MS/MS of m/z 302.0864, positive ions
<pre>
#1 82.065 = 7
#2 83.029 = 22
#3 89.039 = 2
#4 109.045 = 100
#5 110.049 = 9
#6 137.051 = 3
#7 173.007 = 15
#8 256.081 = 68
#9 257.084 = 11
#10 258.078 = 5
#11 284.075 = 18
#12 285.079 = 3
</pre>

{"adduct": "[M+H]+", "candidate_formulas": "C13H16FNO4S (+2.4 ppm), C15H18Cl2FN (-3.0 ppm), C17H8FN5 (+9.1 ppm); 43 CHNOPSFCl formulas within 10 ppm", "formula": "C13H16FNO4S", "precursor_ion": "C13H17FNO4S+", "fragments": "284.075 C13H15FNO3S+; 256.081 C12H15FNO2S+; 109.045 C7H6F+", "diagnostic_ions": "109.045 = fluorobenzyl", "rdbe": "6", "smiles": "C1(C)CN(S(=O)(=O)c2cc(C)cc(F)c2)CC1C(=O)O", "instrument": "Bruker timsTOF Pro 2", "collision_energy": "stepped 20/40/60 eV", "ccs": "162.2"}
